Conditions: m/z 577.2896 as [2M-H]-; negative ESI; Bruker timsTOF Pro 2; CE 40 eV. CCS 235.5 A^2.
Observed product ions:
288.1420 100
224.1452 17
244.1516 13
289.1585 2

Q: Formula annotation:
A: C14H21F2NO3
Q: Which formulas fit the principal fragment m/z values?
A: 288.1420 C14H20F2NO3-; 244.1516 C13H20F2NO-; 224.1452 C13H19FNO-
Q: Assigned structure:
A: CC1(C(=O)N2CCCC(C(=O)O)C2)CCC(F)(F)CC1
